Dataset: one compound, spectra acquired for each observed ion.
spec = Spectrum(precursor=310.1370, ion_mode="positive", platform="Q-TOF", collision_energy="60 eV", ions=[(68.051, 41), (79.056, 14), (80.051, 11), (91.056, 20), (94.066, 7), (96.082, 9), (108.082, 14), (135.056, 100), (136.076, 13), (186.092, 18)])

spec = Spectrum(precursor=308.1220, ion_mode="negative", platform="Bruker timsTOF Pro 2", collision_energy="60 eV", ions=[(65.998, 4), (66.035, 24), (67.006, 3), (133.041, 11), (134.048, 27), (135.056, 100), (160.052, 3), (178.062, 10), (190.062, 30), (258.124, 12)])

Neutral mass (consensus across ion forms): 309.1297 from 310.1370 as [M+H]+; 309.1293 from 308.1220 as [M-H]-
{"formula": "C15H17F2N3O2", "fragments": "from the [M+H]+ precursor, 136.076 C8H10NO+, 96.082 C6H10N+, 68.051 C4H6N+", "smiles": "O=C(c1cc(=O)[nH]c(C2CC2)n1)N1CCC2C(CC1)C2(F)F"}
